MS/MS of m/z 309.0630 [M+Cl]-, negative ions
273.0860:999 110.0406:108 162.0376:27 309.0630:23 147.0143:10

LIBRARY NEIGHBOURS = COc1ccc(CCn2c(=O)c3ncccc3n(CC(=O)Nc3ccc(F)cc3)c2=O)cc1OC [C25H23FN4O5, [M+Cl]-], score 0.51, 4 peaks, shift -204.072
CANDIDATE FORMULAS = C14H17ClF2O (0.0 ppm), C15H15FN2S (-1.5 ppm), C8H19ClN2O6 (+1.6 ppm); 14 CHNOPSFCl formulas within 5 ppm
FORMULA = C15H15FN2S
FRAGMENTS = 273.0860 C15H14FN2S-; 110.0406 C6H5FN-
GROUPS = aniline nitrogen, benzene ring, aryl fluoride
SMILES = C(C)(NC(=S)Nc1ccc(F)cc1)c1ccccc1
INSTRUMENT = Orbitrap ID-X
COLLISION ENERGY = stepped or merged NCE 15/20/60
